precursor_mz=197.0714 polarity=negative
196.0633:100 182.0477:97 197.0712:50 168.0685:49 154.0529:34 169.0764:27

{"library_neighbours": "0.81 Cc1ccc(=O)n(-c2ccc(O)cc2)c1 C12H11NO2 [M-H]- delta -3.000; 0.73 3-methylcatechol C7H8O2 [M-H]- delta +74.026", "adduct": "[M-H]-", "candidate_formulas": "C12H10N2O (-3.2 ppm), C7H10F4N2 (+3.4 ppm), C5H7FN8 (+4.6 ppm), C4H12ClFN6 (-4.7 ppm)", "formula": "C12H10N2O", "fragments": "182.0477 C11H6N2O-; 169.0764 C11H9N2-; 154.0529 C10H6N2-", "neutral_losses": "CH3 (a methyl radical) to 182.0477, CO (carbon monoxide) to 169.0764", "class": "Harmala alkaloids", "name": "Harmol", "smiles": "Cc1[nH]ccc2c1[nH]c1cc(=O)ccc12", "reported_from": "Peganum harmala, Passiflora incarnata, Passiflora sexflora, among others", "instrument": "Orbitrap ID-X", "collision_energy": "NCE 60%"}
